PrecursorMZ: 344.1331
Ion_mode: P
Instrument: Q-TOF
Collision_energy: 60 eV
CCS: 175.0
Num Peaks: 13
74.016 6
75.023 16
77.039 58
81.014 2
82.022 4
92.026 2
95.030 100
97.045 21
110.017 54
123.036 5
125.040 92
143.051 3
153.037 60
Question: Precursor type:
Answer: [M+H]+
Question: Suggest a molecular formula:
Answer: C16H22FNO4S
Question: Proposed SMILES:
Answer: COc1cc(C(=O)N(C)C2CCCCC2S(C)(=O)=O)ccc1F
